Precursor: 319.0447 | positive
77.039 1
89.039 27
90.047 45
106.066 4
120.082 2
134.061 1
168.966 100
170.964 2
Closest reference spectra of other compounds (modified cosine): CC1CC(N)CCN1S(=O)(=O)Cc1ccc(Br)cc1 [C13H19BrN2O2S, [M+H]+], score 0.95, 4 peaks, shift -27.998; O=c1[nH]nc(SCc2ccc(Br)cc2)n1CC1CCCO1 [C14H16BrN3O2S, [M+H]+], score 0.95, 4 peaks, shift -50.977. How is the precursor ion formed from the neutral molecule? [M+H]+. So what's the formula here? C15H15BrN2O. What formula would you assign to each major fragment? 168.966 C7H6Br+, 106.066 C7H8N+, 90.047 C7H6+, 89.039 C7H5+. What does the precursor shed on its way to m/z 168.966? C8H10N2O. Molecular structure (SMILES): Cc1cc(NCc2cccc(Br)c2)ccc1C(N)=O. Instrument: Bruker timsTOF Pro 2. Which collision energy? 60 eV.
